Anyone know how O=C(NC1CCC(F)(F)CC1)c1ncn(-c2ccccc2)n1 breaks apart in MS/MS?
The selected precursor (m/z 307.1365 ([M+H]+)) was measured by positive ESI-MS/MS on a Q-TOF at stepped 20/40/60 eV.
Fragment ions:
77.0388 ... 122; 99.0612 ... 84; 117.0456 ... 139; 172.0514 ... 999; 189.0776 ... 231; 287.1304 ... 374; 307.1366 ... 349
CCS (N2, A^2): 175.3
